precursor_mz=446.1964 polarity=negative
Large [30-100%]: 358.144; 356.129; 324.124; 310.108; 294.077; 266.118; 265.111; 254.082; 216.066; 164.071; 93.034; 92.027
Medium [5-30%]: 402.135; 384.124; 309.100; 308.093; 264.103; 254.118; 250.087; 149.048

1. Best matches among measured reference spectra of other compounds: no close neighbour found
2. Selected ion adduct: [M-H]-
3. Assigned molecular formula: C27H29NO5
4. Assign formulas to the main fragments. 358.144 C23H20NO3-; 324.124 C19H18NO4-; 310.108 C18H16NO4-; 254.082 C15H12NO3-; 92.027 C6H4O-
5. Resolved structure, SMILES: CCOc1ccc(C2C(C(=O)OC)=C(C)NC3=C2C(=O)CC(c2ccc(OC)cc2)C3)cc1
6. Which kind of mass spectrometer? Orbitrap ID-X
7. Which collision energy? 60% (normalized)
